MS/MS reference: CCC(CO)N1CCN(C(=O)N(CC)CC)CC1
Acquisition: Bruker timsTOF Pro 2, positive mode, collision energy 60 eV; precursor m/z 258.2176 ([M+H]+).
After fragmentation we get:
peak 68.0502 5 / peak 70.0650 4 / peak 71.0614 6 / peak 72.0449 100 / peak 83.0611 9 / peak 97.0769 4 / peak 100.0764 4 / peak 112.1095 3 / peak 121.0853 3 / peak 125.1054 3 / peak 128.0640 4.
Collision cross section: 159.1
